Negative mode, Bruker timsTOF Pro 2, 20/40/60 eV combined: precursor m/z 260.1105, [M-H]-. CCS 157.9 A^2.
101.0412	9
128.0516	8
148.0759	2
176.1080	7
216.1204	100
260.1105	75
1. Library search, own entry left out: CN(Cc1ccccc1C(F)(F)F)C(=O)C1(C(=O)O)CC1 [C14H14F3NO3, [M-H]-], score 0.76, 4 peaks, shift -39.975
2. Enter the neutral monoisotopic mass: 261.1176
3. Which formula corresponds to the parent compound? C12H17F2NO3
4. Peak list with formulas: 216.1204 C11H16F2NO-, 176.1080 C11H14NO-, 128.0516 C6H7FNO-, 101.0412 C5H6FO-
5. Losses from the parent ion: CO2 (carbon dioxide) to 216.1204
6. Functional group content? carboxylic acid, amide, piperidine
7. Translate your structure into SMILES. O=C(O)C1CCCN(C(=O)C2(C(F)F)CCC2)C1
